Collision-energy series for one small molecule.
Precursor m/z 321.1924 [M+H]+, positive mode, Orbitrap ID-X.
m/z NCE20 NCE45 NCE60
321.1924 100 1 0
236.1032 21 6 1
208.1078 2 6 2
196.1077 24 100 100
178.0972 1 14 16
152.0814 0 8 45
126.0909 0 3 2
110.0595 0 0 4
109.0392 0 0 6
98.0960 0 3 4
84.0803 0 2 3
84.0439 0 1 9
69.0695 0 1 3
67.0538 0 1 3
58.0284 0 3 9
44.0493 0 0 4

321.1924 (C16H25N4O3+) dominates at low energy and 196.1077 (C9H14N3O2+) at high energy.
FRAGMENTS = 236.1032 C11H14N3O3+; 196.1077 C9H14N3O2+; 178.0972 C9H12N3O+; 152.0814 C7H10N3O+
FORMULA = C16H24N4O3
SMILES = Cc1cc(=O)n(CC(=O)NC2CCCC2)c(N2CCOCC2)n1
